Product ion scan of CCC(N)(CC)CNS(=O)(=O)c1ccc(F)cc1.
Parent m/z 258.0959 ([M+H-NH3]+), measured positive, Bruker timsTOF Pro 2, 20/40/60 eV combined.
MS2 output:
+++ [30-100%] | 158.9917 [C6H4FO2S+],95.0292 [C6H4F+]
++ [5-30%] | 188.0180 [C7H7FNO2S+],123.0357,75.0230 [C6H3+],74.0152 [C6H2+]
+ [0-5%] | 216.0502 [C9H11FNO2S+],160.9872,83.0853 [C6H11+]
Ion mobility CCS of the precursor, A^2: 153.8
